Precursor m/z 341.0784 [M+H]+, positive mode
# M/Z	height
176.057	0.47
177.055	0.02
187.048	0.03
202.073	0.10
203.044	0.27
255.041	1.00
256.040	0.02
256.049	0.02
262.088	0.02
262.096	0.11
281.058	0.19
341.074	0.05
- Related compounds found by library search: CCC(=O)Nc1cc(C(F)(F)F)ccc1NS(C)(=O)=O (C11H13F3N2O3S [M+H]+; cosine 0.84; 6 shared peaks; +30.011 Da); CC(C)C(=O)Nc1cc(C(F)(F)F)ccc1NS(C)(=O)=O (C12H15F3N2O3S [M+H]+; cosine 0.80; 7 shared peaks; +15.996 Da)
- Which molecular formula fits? C12H15F3N2O4S
- What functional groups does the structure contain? amide, methoxy, aniline nitrogen, sulfonamide, benzene ring, trifluoromethyl
- SMILES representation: CS(=O)(=O)Nc1ccc(C(F)(F)F)cc1NC(=O)C(C)OC
- Record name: N-[2-methanesulfonamido-5-(trifluoromethyl)phenyl]-2-methoxypropanamide
- Instrument: Bruker timsTOF Pro 2
- Which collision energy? 20 eV
- CCS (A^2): 169.7
